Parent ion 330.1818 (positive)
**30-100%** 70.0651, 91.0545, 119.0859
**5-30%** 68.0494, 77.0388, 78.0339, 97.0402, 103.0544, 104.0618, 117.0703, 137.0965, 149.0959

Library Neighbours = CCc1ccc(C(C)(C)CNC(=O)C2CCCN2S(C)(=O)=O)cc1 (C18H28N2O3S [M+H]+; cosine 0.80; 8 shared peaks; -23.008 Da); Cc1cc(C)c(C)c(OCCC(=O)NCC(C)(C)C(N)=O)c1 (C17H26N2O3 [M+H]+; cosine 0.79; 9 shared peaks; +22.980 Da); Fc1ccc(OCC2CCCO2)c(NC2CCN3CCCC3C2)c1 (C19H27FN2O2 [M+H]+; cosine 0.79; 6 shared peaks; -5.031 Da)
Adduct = [M+H]+
Formula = C18H23N3O3
Fragments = 149.0959 C10H13O+, 119.0859 C9H11+, 117.0703 C9H9+, 104.0618 C8H8+, 97.0402 C4H5N2O+, 91.0545 C7H7+, 78.0339 C5H4N+, 70.0651 C4H8N+
Smiles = Cc1cc(C)c(C)c(OCCC(=O)N2CCCC2c2ncon2)c1
Instrument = Bruker timsTOF Pro 2
Collision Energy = 60 eV
Ccs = 183.0
